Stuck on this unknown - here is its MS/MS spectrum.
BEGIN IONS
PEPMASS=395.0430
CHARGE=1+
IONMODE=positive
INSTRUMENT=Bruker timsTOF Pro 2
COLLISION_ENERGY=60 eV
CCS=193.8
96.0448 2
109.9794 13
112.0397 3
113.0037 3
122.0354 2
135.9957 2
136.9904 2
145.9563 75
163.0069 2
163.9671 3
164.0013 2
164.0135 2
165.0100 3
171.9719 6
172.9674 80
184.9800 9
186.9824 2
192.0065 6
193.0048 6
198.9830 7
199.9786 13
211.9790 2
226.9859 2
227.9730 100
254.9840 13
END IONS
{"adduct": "[M+H]+", "neutral_mass": "394.0348", "precursor_ion": "C15H13Cl2N6O3+", "fragments": "145.9563 C5H2Cl2N+, 112.0397 C5H6NO2+, 109.9794 C5HClN+", "formula": "C15H12Cl2N6O3", "rdbe": "12", "groups": "imide, urea, pyridine, pyrrolidine, pyrazole, aryl chloride", "smiles": "c1nc(-n2cc(NC(=O)N3CC4C(=O)NC(=O)C4C3)cn2)c(Cl)cc1Cl"}
